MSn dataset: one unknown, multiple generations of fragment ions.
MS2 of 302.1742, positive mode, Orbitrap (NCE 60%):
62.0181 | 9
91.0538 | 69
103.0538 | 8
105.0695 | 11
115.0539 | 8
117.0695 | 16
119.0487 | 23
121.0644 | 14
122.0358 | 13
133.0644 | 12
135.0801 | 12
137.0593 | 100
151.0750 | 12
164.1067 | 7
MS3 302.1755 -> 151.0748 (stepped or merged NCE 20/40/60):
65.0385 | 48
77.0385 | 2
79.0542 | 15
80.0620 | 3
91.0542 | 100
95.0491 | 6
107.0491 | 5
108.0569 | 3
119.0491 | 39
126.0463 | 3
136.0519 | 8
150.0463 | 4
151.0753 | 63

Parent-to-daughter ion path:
C18H24NO3+ -(C9H13NO)-> C9H11O2+
Give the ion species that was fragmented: [M+H]+
Based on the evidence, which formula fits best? C18H23NO3
Q: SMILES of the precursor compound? COC1=CCC2=C(CCNC2Cc2ccc(O)c(OC)c2)C1
